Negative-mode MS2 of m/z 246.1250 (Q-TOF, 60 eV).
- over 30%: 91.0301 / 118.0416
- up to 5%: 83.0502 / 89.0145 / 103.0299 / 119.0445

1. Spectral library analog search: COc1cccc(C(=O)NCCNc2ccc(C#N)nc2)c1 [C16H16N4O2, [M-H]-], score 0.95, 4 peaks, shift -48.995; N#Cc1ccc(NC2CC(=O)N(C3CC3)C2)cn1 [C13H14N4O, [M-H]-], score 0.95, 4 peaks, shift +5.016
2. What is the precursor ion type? [M-H]-
3. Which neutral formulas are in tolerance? C13H17N3O2 (+0.8 ppm), C8H18ClN7 (+4.3 ppm), C12H22ClNO2 (-6.6 ppm); 6 CHNOPSFCl formulas within 10 ppm
4. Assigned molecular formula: C13H17N3O2
5. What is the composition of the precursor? C13H16N3O2-
6. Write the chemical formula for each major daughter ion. 118.0416 C6H4N3-; 103.0299 C6H3N2-; 91.0301 C5H3N2-
7. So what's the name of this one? 5-{[3-hydroxy-2-(oxolan-3-yl)propyl]amino}pyridine-2-carbonitrile
8. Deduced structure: N#Cc1ccc(NCC(CO)C2CCOC2)cn1
